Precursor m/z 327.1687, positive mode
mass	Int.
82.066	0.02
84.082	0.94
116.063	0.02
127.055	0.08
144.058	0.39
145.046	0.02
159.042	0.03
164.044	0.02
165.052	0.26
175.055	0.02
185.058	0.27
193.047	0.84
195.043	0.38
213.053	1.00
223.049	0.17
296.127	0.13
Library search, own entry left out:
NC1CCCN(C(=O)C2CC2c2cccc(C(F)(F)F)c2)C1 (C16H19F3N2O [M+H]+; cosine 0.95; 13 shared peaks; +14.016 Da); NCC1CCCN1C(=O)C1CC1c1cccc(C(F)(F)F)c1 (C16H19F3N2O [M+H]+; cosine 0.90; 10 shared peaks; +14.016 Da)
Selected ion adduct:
[M+H]+
Proposed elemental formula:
C17H21F3N2O
Fingerprint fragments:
84.082 = tetrahydropyridinium (piperidine type)
Compound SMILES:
CNC1CCCN(C(=O)C2CC2c2cccc(C(F)(F)F)c2)C1
Instrument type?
Bruker timsTOF Pro 2
Collision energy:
40 eV
Collision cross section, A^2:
184.6
